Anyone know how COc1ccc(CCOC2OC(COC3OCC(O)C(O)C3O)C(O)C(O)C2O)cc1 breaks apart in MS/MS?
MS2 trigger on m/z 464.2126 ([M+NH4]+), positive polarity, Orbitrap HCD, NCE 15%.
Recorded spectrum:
strong (over 30%): [464.213 / 267.123 [C14H19O5+] / 135.080 [C9H11O+]]
medium (5 to 30%): [315.144 [C15H23O7+] / 295.103 [C11H19O9+] / 285.134 [C14H21O6+] / 259.081 [C11H15O7+] / 249.112 [C14H17O4+] / 241.070 [C11H13O6+] / 231.102 [C14H15O3+] / 223.060 [C11H11O5+] / 163.060 [C6H11O5+] / 153.091 [C9H13O2+] / 150.076 / 145.049 [C6H9O4+] / 133.049 [C5H9O4+] / 127.039 [C6H7O3+] / 115.039 [C5H7O3+] / 97.028 [C5H5O2+] / 85.028 [C4H5O2+]]
